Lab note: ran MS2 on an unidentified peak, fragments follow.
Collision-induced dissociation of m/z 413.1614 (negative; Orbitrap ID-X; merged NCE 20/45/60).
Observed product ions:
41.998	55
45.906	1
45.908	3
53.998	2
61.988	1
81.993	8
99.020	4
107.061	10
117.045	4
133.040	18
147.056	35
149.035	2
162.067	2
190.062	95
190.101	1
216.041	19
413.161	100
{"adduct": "[M-H]-", "formula": "C24H22N4O3", "smiles": "Cc1ccc(-c2cccc(CNC(=O)Nc3cccc(N4C(=O)CNC4=O)c3)c2)cc1", "name": "1-[3-(2,5-dioxoimidazolidin-1-yl)phenyl]-3-({4'-methyl-[1,1'-biphenyl]-3-yl}methyl)urea"}
